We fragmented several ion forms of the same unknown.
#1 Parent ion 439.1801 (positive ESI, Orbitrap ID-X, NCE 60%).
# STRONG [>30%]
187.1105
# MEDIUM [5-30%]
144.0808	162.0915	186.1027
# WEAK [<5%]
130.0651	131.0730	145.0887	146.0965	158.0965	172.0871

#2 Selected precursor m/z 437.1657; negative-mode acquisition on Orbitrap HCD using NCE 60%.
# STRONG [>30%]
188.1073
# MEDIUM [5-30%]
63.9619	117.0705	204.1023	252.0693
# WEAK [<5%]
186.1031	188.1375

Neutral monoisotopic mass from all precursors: 438.1728 from 439.1801 as [M+H]+; 438.1730 from 437.1657 as [M-H]-.
Proposed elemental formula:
C23H26N4O3S
Q: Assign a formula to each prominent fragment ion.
from the [M+H]+ precursor, 186.1027 C11H12N3+, 162.0915 C10H12NO+, 158.0965 C11H12N+, 144.0808 C10H10N+, 130.0651 C9H8N+
What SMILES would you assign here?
c1c(C)cc(C)cc1-c1cc(NS(=O)(=O)c2ccc3c(c2)CCN(C(C)=O)CC3)n[nH]1
